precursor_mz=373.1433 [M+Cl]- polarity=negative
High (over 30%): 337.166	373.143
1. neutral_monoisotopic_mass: 338.1743
2. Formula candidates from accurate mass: C9H20F2N10O2 (+0.1 ppm), C15H27FO7 (-0.5 ppm), C19H22N4O2 (-1.1 ppm), C12H27FN6S2 (+4.8 ppm); 20 CHNOPSFCl formulas within 5 ppm
3. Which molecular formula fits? C19H22N4O2
4. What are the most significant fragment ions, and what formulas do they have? 337.166 C19H21N4O2-
5. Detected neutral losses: ClH (hydrogen chloride) to 337.166
6. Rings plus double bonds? 11
7. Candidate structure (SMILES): Cc1ccc2[nH]c(C(=O)NC3CCCc4c3cnn4CCO)cc2c1
8. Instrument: Orbitrap ID-X
9. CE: 15% (normalized)
